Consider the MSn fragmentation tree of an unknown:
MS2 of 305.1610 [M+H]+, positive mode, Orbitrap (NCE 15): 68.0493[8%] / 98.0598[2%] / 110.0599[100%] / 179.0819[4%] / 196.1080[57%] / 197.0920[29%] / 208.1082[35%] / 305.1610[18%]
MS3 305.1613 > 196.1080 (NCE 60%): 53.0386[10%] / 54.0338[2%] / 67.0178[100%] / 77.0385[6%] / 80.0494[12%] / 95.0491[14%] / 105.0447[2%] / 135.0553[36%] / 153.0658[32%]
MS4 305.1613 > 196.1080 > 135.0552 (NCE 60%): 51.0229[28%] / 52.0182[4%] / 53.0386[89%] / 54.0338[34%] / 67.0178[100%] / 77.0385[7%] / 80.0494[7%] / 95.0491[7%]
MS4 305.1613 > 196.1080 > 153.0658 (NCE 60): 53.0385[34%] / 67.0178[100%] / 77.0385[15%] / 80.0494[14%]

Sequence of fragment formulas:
C15H21N4O3+ -(C6H7NO)-> C9H14N3O2+ -(C2H7NO)-> C7H7N2O+
C15H21N4O3+ -(C6H7NO)-> C9H14N3O2+ -(C2H5N)-> C7H9N2O2+
Give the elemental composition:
C15H20N4O3
Identify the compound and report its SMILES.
Cc1noc(C)c1CNC(=O)c1n[nH]c2c1CC(C)OC2C
